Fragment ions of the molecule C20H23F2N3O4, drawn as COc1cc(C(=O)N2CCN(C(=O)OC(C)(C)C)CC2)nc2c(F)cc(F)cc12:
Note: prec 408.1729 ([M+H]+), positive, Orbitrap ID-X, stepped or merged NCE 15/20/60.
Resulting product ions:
57.070 = 2 [C4H9+] / 70.065 = 5 [C4H8N+] / 179.018 = 5 [C9H3F2NO+] / 212.052 = 100 / 221.052 = 18 [C11H7F2N2O+] / 240.047 = 2 / 265.078 = 26 [C13H11F2N2O2+] / 290.110 = 2 [C15H14F2N3O+] / 308.121 = 44 [C15H16F2N3O2+] / 352.110 = 80 [C16H16F2N3O4+]
